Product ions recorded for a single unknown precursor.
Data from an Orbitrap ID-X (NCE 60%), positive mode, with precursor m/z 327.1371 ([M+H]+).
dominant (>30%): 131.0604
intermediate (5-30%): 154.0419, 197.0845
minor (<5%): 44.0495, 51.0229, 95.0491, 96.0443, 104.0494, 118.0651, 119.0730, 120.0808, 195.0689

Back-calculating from [M+H]+, 327.1371 - 1.0073 yields a neutral mass of 326.1298 Da.
Within 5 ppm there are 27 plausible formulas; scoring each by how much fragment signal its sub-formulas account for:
C18H19ClN4 0.0 ppm, 99%
C13H16F2N6O2 -1.4 ppm, 100%
C14H20FN4O2P -3.0 ppm, 100%
Tied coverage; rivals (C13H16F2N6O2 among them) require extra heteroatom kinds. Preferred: C18H19ClN4, 0.0 ppm, RDBE 11.
What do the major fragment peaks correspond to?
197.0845 C10H14ClN2+, loss of C8H6N2
154.0419 C8H9ClN+, loss of C10H11N3
131.0604 C8H7N2+, loss of C10H13ClN2
119.0730 C8H9N+, loss of C10H11ClN3
104.0494 C7H6N+, loss of C11H14ClN3
The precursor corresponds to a C18H19ClN4 species with structure Clc1ccc(N2CCN(Cc3c[nH]c4ncccc34)CC2)cc1.
Structural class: Diazinanes / Piperazines
